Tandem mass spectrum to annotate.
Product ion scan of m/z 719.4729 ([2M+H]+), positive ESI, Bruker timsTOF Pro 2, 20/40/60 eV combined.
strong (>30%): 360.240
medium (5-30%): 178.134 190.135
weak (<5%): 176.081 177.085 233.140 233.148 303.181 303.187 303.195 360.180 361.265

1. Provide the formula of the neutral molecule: C19H29N5O2
2. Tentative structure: CN1CCN(c2ccc(CNC(=O)N3CCC4(CCOC4)C3)cn2)CC1
